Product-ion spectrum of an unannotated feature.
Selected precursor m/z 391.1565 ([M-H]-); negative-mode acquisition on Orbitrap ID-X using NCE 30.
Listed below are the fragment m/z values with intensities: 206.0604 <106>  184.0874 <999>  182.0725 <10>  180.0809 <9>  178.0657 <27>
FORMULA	C25H20N4O
SMILES	Cc1ncc(NC(=O)NC2c3ccccc3-c3ccccc32)c(-c2ccccc2)n1
NAME	TrkA-IN-1
